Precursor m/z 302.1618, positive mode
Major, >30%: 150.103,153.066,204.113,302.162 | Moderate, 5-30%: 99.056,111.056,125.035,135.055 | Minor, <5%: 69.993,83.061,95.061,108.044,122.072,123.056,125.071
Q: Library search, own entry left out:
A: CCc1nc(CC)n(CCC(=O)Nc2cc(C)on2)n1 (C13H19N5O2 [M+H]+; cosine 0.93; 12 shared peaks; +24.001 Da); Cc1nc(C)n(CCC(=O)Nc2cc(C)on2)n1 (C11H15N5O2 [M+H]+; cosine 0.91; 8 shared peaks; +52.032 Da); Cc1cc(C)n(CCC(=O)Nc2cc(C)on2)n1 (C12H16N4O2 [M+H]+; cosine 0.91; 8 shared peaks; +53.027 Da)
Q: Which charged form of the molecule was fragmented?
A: [M+H]+
Q: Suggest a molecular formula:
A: C15H19N5O2
Q: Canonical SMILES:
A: Cc1cc(NC(=O)CCn2nc(C3CC3)nc2C2CC2)no1
Q: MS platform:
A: Bruker timsTOF Pro 2
Q: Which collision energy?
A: stepped 20/40/60 eV
Q: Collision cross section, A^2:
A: 172.7
